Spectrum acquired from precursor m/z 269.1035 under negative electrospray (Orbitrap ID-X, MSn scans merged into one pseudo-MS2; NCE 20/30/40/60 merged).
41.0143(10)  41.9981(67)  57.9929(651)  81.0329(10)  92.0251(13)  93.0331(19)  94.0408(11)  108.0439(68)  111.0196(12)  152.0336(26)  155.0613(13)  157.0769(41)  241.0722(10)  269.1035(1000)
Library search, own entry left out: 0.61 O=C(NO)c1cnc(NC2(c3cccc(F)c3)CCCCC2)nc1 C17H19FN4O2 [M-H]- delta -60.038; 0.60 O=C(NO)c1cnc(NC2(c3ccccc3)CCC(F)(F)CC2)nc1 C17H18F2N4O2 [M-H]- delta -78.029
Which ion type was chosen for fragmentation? [M-H]-
Neutral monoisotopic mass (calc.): 270.1117
Formula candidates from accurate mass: C11H18ClF3N2 (-1.1 ppm), C13H18O6 (+1.6 ppm), C10H19FO7 (-2.6 ppm), C14H14N4O2 (-3.3 ppm), C7H19FN6S2 (+4.1 ppm); 11 CHNOPSFCl formulas within 5 ppm
Formula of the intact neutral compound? C14H14N4O2
Structure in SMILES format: O=C(NO)c1cnc(NC2(c3ccccc3)CC2)nc1
